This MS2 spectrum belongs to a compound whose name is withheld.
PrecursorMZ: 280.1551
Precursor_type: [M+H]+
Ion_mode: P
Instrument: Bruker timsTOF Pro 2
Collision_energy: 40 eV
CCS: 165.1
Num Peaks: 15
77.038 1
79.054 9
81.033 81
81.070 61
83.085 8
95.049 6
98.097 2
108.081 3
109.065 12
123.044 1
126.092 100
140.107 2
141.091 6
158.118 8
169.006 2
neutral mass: 279.1471
fragments: 126.092 C7H12NO+, 109.065 C7H9O+, 81.070 C6H9+, 81.033 C5H5O+, 79.054 C6H7+
formula: C15H21NO4
groups: ester; amide; methoxy; furan
smiles: COC(=O)C1CCCC(NC(=O)CCc2ccco2)C1
name: methyl 3-[3-(furan-2-yl)propanamido]cyclohexane-1-carboxylate
